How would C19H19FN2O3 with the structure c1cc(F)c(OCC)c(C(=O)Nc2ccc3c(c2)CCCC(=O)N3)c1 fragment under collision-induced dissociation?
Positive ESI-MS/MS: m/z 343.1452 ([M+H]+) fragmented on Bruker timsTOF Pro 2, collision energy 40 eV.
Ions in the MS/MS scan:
weak (below 5%): [111.025 [C6H4FO+] 132.081 [C9H10N+] 147.092 295.089 [C17H12FN2O2+]]
medium (5-30%): [149.041 [C9H6FO+] 158.085 159.092 167.051 [C9H8FO2+] 177.102 [C10H13N2O+] 185.071 [C11H9N2O+] 203.082 296.096 [C17H13FN2O2+] 314.107 [C17H15FN2O3+]]
strong (above 30% of base peak): [139.020 [C7H4FO2+] 139.056 [C8H8FO+] 176.095 [C10H12N2O+]]
CCS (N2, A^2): 189.0
